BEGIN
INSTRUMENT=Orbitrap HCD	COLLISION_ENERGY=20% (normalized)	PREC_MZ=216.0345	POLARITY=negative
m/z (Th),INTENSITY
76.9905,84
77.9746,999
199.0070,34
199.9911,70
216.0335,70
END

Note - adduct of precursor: [M-H]-
exact_mass_neutral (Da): 217.0416
Which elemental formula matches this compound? C7H9FN3O2P
Which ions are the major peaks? 199.0070 C7H5FN2O2P-; 76.9905 H2N2OP-
Can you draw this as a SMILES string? NP(N)(=O)NC(=O)c1ccc(F)cc1
Compound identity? Flurofamide
